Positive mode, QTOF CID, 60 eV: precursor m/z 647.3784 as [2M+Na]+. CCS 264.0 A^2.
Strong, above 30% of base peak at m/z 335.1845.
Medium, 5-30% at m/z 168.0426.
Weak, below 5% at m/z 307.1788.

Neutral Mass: 312.1950
Precursor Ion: C36H48N8NaO2+
Fragments: 335.1845 C18H24N4NaO+
Formula: C18H24N4O
Rdbe: 9
Groups: amide; benzene ring; piperidine
Smiles: CC(C)CC1CCCN(C(=O)c2nn[nH]c2-c2ccccc2)C1
